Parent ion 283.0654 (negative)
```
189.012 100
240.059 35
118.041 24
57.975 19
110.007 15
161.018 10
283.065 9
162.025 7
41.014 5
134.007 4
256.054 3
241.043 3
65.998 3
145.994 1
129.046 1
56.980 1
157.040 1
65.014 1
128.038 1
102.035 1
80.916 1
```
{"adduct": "[M-H]-", "formula": "C14H12N4OS", "precursor_ion": "C14H11N4OS-", "neutral_losses": "CHN (hydrogen cyanide) to 256.054", "class": "Benzodiazines", "smiles": "Cc1ccc2[nH]c(N)nc(=O)c2c1Sc1ccncc1", "name": "Nolatrexed", "instrument": "Orbitrap ID-X, MSn scans merged into one pseudo-MS2", "collision_energy": "merged NCE 20/30/40/60"}
